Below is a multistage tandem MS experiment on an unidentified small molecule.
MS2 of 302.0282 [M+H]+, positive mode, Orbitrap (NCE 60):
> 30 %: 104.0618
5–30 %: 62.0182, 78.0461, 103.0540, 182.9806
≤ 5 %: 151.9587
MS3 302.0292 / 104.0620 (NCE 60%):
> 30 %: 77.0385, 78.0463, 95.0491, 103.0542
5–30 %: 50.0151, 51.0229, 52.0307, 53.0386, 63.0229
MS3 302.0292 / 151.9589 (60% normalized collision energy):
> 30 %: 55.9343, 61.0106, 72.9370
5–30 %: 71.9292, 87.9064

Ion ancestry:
C14H13BrN3+, minus C6H5BrN3 gives C8H8+
1. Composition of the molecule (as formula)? C14H12BrN3
2. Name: 2-{[2-(4-bromophenyl)ethyl]amino}pyridine-3-carbonitrile
3. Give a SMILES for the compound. N#Cc1cccnc1NCCc1ccc(Br)cc1
